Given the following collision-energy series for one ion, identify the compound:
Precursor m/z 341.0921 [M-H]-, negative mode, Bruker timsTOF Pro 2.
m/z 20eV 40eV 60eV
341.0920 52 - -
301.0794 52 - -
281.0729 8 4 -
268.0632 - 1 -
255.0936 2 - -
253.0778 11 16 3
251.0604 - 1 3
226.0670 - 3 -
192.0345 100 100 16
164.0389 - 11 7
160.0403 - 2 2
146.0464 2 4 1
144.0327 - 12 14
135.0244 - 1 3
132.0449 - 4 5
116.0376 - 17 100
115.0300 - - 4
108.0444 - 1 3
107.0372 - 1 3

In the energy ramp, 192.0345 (C9H5FN2O2-) starts as the base peak and 116.0376 (C7H4N2-) ends as it.
{"fragments": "301.0794 C16H11F2N2O2-; 253.0778 C15H10FN2O-; 192.0345 C9H5FN2O2-; 144.0327 C8H4N2O-; 116.0376 C7H4N2-", "formula": "C16H14F4N2O2", "smiles": "Cc1cc(=O)c(C(=O)N(Cc2ccc(F)cc2)CC(F)(F)F)c[nH]1"}
